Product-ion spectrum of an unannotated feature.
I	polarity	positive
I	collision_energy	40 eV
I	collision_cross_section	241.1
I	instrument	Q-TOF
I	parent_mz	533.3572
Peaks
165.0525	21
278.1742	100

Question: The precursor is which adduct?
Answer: [2M+Na]+
Question: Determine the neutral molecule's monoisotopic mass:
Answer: 255.1834
Question: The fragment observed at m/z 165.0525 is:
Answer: C7H10NaO3+
Question: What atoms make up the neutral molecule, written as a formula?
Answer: C14H25NO3
Question: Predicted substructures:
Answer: carboxylic acid, amide, piperidine
Question: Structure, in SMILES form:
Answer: CC1CCCN(C(=O)CC(C)(C)CC(=O)O)C1C
